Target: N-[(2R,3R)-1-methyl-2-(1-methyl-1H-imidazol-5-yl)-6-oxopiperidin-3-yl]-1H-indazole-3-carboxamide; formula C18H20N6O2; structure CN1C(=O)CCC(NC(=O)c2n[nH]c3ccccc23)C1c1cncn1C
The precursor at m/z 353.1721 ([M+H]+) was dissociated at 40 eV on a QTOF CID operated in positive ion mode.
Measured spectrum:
- minor (≤ 5 %): 127.0869; 137.0717; 276.1244
- moderate (5–30 %): 83.0603; 95.0608; 150.1028; 164.1187; 192.1136; 209.1401; 304.1200
- major (> 30 %): 145.0402; 178.0981
Collision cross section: 187.9
